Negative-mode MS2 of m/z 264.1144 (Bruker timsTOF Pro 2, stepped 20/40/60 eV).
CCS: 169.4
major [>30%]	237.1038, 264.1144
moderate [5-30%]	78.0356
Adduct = [M-H]-
Formula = C16H15N3O
Fragments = 237.1038 C15H13N2O-; 78.0356 C5H4N-
Groups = amide, nitrile, benzene ring, pyridine
Smiles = CC(C)(C#N)c1ccc(NC(=O)c2ccncc2)cc1
